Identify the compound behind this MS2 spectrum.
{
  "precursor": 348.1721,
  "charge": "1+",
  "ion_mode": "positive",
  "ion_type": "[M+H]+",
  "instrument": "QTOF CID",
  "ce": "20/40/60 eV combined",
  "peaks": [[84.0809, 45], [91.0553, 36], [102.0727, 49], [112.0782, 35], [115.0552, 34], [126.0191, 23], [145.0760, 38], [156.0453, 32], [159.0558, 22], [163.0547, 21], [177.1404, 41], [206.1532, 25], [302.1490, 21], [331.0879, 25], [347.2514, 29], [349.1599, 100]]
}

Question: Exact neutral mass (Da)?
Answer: 347.1645
Question: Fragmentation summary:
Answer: 302.1490 C16H20N3O3+, 84.0809 C5H10N+
Question: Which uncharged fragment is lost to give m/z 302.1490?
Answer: C2H3F
Question: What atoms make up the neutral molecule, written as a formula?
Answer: C18H22FN3O3
Question: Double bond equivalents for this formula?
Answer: 9
Question: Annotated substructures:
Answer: lactam, urea, benzene ring, furan, aryl fluoride
Question: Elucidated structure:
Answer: CCN1CCCN(C(=O)NC(C)c2cc3cccc(F)c3o2)CC1=O
